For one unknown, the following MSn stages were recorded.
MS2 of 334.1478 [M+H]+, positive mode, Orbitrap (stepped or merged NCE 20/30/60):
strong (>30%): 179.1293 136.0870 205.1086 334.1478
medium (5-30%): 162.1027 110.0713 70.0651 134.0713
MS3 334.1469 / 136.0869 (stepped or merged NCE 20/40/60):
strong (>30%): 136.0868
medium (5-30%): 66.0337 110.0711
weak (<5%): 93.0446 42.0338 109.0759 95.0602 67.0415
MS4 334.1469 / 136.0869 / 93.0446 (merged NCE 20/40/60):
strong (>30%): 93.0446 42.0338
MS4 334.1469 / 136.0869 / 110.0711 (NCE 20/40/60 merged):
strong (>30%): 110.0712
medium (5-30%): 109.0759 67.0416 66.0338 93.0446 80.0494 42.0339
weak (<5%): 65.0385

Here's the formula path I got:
C16H18F2N5O+, minus C9H8F2N2O gives C7H10N3+, minus C2H5N gives C5H5N2+
C16H18F2N5O+, minus C9H8F2N2O gives C7H10N3+, minus C2H2 gives C5H8N3+
Question: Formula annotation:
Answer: C16H17F2N5O
Question: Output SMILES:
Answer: Cc1ccc(N2CCN(C(=O)Nc3cc(F)cc(F)c3)CC2)nn1
